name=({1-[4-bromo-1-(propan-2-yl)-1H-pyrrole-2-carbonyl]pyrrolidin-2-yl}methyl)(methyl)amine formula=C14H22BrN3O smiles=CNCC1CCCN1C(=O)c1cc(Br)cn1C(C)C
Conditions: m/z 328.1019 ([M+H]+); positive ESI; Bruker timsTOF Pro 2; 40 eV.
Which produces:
Mass	Intensity	Ion
82.066	0.03	C5H8N+
84.082	0.23	C5H10N+
113.108	0.08	C6H13N2+
122.097	0.03
136.076	0.09	C8H10NO+
141.103	0.06	C7H13N2O+
143.945	0.07	C4H3BrN+
171.940	1.00	C5H3BrNO+
175.088	0.05	C10H11N2O+
203.118	0.20	C12H15N2O+
213.986	0.74	C8H9BrNO+
255.013	0.51	C10H12BrN2O+
297.061	0.78	C13H18BrN2O+
